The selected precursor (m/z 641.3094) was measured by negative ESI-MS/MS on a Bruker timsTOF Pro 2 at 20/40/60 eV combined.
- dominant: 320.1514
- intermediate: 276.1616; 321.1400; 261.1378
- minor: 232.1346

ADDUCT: [2M-H]-
FORMULA: C17H23NO5
FRAGMENTS: 320.1514 C17H22NO5-; 276.1616 C16H22NO3-
GROUPS: carboxylic acid; amide; methoxy; benzene ring
NAME: 4-{2-[(2,5-dimethyloxolan-3-yl)formamido]ethyl}-3-methoxybenzoic acid
SMILES: COc1cc(C(=O)O)ccc1CCNC(=O)C1CC(C)OC1C
